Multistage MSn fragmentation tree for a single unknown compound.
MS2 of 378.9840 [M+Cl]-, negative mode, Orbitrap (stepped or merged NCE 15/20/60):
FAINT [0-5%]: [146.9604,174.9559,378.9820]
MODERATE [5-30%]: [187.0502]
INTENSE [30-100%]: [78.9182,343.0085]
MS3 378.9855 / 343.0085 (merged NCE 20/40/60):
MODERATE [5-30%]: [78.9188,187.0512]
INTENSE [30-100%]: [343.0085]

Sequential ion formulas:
C16H13BrClN2O2-, minus ClH gives C16H12BrN2O2-
Formula: C16H13BrN2O2
Smiles: CN1C(=O)Cc2cc(NC(=O)c3cccc(Br)c3)ccc21
